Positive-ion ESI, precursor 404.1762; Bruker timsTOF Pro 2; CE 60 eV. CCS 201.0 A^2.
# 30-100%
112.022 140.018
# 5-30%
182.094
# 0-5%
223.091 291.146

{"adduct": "[M+H]+", "neutral_mass": "403.1678", "formula": "C19H25N5O3S", "fragments": "182.094 C8H12N3O2+, 140.018 C6H6NOS+, 112.022 C5H6NS+", "smiles": "CCc1ncc(C(=O)N2CCCC(n3ncc(N4CCOCC4)cc3=O)C2)s1", "name": "2-[1-(2-ethyl-1,3-thiazole-5-carbonyl)piperidin-3-yl]-5-(morpholin-4-yl)-2,3-dihydropyridazin-3-one"}
